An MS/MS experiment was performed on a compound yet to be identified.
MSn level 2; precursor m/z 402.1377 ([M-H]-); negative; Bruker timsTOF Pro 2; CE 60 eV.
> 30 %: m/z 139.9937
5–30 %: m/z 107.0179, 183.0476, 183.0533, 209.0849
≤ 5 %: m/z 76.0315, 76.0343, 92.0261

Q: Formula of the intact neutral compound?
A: C21H25NO5S
Q: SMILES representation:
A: O=C(c1ccc(S(=O)(=O)C(C)C)cc1)N(Cc1ccccc1)CC(C)C(=O)O
